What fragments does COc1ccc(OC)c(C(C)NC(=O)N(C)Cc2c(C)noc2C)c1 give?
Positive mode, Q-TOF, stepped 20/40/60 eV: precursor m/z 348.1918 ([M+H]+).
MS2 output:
tall [over 30%]: 150.068 [C7H8N3O+], 165.092 [C10H13O2+] | medium [5 to 30%]: 77.039 [C6H5+], 79.054 [C6H7+], 103.055 [C8H7+], 105.070 [C8H9+], 110.060 [C6H8NO+], 135.045 [C8H7O2+] | short [up to 5%]: 91.054 [C7H7+], 107.049 [C7H7O+], 120.057 [C6H6N3+], 135.081 [C9H11O+]
CCS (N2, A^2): 178.7
